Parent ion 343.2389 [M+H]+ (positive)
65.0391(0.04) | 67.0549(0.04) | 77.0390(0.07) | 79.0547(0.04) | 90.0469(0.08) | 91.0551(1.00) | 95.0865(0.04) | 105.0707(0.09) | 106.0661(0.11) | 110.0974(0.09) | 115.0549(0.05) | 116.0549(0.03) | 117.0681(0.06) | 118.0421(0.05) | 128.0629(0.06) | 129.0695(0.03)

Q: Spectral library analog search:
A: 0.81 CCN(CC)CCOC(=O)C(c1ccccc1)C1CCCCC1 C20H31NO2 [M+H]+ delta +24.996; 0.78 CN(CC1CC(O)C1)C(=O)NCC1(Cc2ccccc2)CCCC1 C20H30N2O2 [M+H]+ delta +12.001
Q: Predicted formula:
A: C21H30N2O2
Q: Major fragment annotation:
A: 110.0974 C7H12N+; 106.0661 C7H8N+; 91.0551 C7H7+
Q: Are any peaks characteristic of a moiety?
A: 91.0551 = benzyl/tropylium; 77.0390 = phenyl
Q: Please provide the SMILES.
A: c1(CN2CC(C)OC(C)C2)ccc(C(=O)NC(C2CC2)C2CC2)cc1
Q: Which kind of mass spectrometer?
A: Bruker timsTOF Pro 2
Q: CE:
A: 60 eV
Q: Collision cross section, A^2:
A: 200.6
